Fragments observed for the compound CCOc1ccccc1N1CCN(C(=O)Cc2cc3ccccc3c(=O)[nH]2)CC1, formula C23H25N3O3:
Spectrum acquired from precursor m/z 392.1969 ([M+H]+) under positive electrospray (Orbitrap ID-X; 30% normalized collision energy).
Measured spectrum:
MZ=158.060|INT=21 <C10H8NO+>;
MZ=164.107|INT=8 <C10H14NO+>;
MZ=186.055|INT=28 <C11H8NO2+>;
MZ=207.149|INT=100 <C12H19N2O+>;
MZ=229.097|INT=5 <C13H13N2O2+>;
MZ=233.129|INT=3 <C13H17N2O2+>;
MZ=255.113|INT=13 <C15H15N2O2+>;
MZ=392.196|INT=5 <C23H26N3O3+>
